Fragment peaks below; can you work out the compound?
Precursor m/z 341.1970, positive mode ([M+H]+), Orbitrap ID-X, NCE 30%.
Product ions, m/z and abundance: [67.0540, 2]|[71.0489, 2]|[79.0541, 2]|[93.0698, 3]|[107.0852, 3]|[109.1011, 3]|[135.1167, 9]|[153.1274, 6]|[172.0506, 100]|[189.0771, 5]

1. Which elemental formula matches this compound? C19H24N4O2
2. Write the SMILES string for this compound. O=C(NC1CCOC2(CCCCC2)C1)c1cccnc1-n1cccn1
